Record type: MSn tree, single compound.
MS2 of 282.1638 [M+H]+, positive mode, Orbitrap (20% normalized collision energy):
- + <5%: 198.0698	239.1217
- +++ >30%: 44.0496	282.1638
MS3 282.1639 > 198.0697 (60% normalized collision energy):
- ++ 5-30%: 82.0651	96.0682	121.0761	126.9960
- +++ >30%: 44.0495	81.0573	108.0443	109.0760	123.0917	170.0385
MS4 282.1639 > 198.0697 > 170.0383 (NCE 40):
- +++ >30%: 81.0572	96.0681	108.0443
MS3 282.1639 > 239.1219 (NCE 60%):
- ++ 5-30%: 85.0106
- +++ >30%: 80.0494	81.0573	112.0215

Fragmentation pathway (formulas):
C14H24N3OS+ -(C6H12)-> C8H12N3OS+ -(C2H4)-> C6H8N3OS+
C14H24N3OS+ -(C2H5N)-> C12H19N2OS+
{"formula": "C14H23N3OS", "class": "Ethers", "smiles": "CCCCCCOc1nsnc1C1=CCCN(C)C1", "name": "Xanomeline"}
